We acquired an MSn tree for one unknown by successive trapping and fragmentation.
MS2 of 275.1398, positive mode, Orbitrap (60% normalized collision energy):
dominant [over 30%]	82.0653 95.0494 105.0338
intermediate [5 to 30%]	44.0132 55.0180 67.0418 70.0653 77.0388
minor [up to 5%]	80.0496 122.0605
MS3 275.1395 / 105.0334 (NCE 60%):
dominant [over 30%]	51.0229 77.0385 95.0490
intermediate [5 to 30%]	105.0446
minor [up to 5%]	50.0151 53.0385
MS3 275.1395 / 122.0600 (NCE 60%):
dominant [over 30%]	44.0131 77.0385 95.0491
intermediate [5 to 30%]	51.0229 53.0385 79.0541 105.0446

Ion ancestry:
C15H19N2O3+, minus C8H14N2O2 gives C7H5O+
C15H19N2O3+, minus C8H11NO2 gives C7H8NO+
adduct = [M+H]+
formula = C15H18N2O3
smiles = CC1OC2(CCN(C(=O)c3ccccc3)CC2)NC1=O
